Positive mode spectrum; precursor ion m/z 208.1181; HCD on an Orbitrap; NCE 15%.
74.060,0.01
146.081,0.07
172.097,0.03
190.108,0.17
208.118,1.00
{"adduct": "[M+H]+", "candidate_formulas": "C8H17NO5 (+0.7 ppm), C9H21NS2 (-3.5 ppm)", "formula": "C8H17NO5", "class": "Organoheterocyclic compounds > Piperidines", "np_class": "Alkaloids > Ornithine alkaloids", "smiles": "OCCN1CC(O)C(O)C(O)C1CO", "name": "Miglitol", "reported_from": "Hintonia latiflora"}
